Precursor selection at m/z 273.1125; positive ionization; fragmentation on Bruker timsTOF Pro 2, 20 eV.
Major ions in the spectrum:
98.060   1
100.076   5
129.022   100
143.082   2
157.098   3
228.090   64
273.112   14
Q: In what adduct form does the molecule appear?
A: [M+H]+
Q: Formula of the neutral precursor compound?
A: C11H17ClN4O2
Q: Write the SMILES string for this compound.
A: COC1CC(C(N)=O)N(Cc2c(Cl)cnn2C)C1
